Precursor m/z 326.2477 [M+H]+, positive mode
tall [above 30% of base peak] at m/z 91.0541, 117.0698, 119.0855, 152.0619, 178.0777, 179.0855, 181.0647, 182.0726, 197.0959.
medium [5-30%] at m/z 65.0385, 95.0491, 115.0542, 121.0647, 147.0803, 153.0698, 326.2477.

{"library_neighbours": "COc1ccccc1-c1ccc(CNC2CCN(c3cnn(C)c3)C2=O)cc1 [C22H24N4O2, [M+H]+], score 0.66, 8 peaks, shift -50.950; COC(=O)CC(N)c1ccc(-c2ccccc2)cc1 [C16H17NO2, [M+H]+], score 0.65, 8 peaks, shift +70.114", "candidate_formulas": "C22H31NO (-0.4 ppm), C12H29F2N7O (+0.8 ppm), C14H33ClFN5 (-1.3 ppm), C17H31F4N (+3.6 ppm), C15H28FN7 (+4.3 ppm); 6 CHNOPSFCl formulas within 5 ppm", "formula": "C22H31NO", "class": "Diphenylmethanes", "groups": "phenol, tertiary amine, benzene ring", "smiles": "Cc1ccc(O)c(C(CCN(C(C)C)C(C)C)c2ccccc2)c1", "name": "tolterodine", "instrument": "Orbitrap ID-X, MSn scans merged into one pseudo-MS2", "collision_energy": "NCE 20/40/45/60 merged"}
